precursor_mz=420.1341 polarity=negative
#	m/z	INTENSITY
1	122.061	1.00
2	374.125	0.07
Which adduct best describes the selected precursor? [M+HCOO]-
Possible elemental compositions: C19H22ClN3O3 (+2.5 ppm), C13H23F2NO9 (+4.8 ppm), C12H18F5N5O3 (+7.8 ppm); 98 CHNOPSFCl formulas within 10 ppm
Which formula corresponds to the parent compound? C19H22ClN3O3
Number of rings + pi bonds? 10
Candidate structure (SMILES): O=C(c1ccc(NCc2noc3c2CCCC3)cc1Cl)N1CCOCC1
Instrument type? Bruker timsTOF Pro 2
CE: 20 eV
CCS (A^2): 204.1
